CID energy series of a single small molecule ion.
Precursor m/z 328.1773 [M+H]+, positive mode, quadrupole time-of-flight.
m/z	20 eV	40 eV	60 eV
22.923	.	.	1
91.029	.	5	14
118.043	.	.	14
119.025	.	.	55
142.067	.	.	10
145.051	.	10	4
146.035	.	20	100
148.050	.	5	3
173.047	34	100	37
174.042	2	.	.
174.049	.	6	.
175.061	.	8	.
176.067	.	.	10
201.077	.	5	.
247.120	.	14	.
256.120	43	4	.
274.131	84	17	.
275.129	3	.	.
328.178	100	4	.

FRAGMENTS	274.131 C13H16N5O2+; 256.120 C13H14N5O+; 173.047 C8H5N4O+; 119.025 C6H3N2O+; 91.029 C5H3N2+
FORMULA	C17H21N5O2
SMILES	O=C(c1ccc(-n2cncn2)nc1)N1CCC(OCC2CC2)CC1
NAME	5-[4-(cyclopropylmethoxy)piperidine-1-carbonyl]-2-(1H-1,2,4-triazol-1-yl)pyridine
